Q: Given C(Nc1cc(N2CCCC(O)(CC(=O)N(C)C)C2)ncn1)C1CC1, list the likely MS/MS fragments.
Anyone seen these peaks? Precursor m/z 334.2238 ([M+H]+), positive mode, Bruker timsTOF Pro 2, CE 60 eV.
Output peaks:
121.077 26
123.067 37
189.114 39
193.109 100
205.109 54
243.161 26
247.156 31
CCS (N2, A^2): 183.9
